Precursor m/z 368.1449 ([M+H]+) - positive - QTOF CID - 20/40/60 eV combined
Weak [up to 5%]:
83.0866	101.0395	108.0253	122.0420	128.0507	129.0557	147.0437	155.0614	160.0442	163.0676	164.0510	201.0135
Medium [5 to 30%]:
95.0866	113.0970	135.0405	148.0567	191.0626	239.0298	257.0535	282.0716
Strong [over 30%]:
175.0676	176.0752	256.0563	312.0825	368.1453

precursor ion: C17H23FN3O3S+
fragments: 312.0825 C13H15FN3O3S+; 256.0563 C10H11FN3O2S+; 175.0676 C10H8FN2+
formula: C17H22FN3O3S
smiles: c1c(C)cnn1-c1ccc(S(=O)(=O)NC2CCOC(C)(C)C2)cc1F
